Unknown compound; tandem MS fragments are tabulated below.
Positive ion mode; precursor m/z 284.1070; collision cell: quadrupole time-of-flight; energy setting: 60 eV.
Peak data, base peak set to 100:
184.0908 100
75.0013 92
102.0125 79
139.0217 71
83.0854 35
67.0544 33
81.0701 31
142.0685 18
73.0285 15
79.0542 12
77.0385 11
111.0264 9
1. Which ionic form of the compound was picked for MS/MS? [M+H]+
2. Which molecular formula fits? C12H17N3O3S
3. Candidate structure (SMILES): O=C(O)CCC(=O)Nc1nnc(C2CCCCC2)s1
